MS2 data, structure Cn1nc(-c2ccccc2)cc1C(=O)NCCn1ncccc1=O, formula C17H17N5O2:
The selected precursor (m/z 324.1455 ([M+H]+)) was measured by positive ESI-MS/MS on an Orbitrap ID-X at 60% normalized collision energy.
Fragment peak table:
97.0395 (50), 116.0493 (590), 123.0551 (403), 142.0526 (22), 157.0759 (130), 159.0915 (74), 185.0709 (999), 228.1132 (105)
